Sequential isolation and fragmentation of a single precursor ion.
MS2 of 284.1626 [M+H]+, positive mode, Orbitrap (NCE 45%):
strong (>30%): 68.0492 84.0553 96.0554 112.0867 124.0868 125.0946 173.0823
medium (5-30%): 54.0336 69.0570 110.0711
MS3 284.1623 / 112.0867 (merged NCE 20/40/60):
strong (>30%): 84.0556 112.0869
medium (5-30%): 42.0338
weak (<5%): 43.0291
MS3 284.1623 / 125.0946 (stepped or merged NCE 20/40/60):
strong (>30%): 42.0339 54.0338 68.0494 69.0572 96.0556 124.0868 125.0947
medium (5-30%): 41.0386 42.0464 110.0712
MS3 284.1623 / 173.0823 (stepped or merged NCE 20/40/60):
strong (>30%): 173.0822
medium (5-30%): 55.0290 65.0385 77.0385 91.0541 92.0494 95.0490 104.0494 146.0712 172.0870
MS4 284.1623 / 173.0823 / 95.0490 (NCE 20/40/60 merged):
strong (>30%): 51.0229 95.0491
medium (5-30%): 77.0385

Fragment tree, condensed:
C14H18N7+, minus C9H8N4 gives C5H10N3+
C14H18N7+, minus C8H7N4 gives C6H11N3+
C14H18N7+, minus C5H9N3 gives C9H9N4+
Based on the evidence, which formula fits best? C14H17N7
What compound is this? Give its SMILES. CCn1nnc(C)c1CNc1cnn(-c2ccccc2)n1
